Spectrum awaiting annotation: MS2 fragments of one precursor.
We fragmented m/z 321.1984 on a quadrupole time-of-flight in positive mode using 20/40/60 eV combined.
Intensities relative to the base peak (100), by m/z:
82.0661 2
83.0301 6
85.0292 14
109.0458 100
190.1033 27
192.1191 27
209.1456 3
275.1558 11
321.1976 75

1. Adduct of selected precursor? [M+H]+
2. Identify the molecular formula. C18H25FN2O2
3. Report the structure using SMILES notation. c1(F)ccc(CN2CCC(NC(=O)C3CC3OCC)CC2)cc1
